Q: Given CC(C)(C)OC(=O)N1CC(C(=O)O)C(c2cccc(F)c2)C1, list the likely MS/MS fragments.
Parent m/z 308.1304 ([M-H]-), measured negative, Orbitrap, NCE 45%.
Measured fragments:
135.0608 999 C9H8F-
41.9980 633 CNO-
73.0652 378 C4H9O-
57.0340 299 C3H5O-
208.0770 262
200.0708 134 C12H10NO2-
107.0494 88
